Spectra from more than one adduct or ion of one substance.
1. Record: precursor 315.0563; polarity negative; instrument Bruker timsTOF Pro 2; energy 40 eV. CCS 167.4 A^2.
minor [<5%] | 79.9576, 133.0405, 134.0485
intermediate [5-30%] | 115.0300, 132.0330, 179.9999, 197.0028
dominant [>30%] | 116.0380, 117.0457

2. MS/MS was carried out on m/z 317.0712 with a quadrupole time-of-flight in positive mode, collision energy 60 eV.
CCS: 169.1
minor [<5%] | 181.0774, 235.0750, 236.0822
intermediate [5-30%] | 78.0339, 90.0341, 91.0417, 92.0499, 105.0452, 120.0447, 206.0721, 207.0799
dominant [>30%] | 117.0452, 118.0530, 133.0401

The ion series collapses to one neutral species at 316.0636 from 315.0563 as [M-H]-, 316.0639 from 317.0712 as [M+H]+.
FORMULA: C14H12N4O3S
FRAGMENTS: from the [M-H]- precursor, 197.0028 C7H5N2O3S-, 179.9999 C7H4N2O2S-, 117.0457 C7H5N2-, 116.0380 C7H4N2-, 115.0300 C7H3N2-
SMILES: NC(=O)c1ccccc1NS(=O)(=O)c1c[nH]c2ncccc12
